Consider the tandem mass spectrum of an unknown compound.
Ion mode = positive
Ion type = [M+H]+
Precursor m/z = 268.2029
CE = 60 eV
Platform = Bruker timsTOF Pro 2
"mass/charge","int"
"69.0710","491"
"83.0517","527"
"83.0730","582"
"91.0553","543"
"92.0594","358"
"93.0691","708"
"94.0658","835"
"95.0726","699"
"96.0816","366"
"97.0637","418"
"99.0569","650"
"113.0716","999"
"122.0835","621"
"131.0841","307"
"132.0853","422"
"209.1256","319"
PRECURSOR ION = C14H26N3O2+
FRAGMENTS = 113.0716 C5H9N2O+; 94.0658 C6H8N+; 93.0691 C7H9+
FORMULA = C14H25N3O2
RDBE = 4
SMILES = CNC(=O)NC1CN(C(=O)C2(CC(C)C)CCC2)C1
